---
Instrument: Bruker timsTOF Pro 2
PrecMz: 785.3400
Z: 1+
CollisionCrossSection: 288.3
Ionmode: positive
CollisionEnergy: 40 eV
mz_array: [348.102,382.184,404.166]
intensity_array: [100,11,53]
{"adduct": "[2M+Na]+", "formula": "C20H25F2NO4"}
